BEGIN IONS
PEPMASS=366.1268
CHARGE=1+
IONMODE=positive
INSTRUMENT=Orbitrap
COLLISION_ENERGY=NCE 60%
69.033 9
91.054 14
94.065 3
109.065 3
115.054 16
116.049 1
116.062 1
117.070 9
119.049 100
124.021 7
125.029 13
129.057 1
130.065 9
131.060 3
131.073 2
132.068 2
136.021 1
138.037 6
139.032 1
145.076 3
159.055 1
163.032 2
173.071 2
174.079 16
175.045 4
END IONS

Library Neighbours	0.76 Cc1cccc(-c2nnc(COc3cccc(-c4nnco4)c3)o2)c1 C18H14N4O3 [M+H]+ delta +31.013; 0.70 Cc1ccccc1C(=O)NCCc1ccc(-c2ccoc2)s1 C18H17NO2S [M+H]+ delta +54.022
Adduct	[M+H]+
Formula	C20H19N3O2S
Precursor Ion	C20H20N3O2S+
Class	Benzenoids > Benzene and substituted derivatives > Anilides
Name	N-[4-({[5-(2-METHYLPHENYL)-1,3,4-OXADIAZOL-2-YL]METHYL}SULFANYL)PHENYL]CYCLOPROPANECARBOXAMIDE
Smiles	Cc1ccccc1-c1nnc(CSc2ccc(NC(=O)C3CC3)cc2)o1
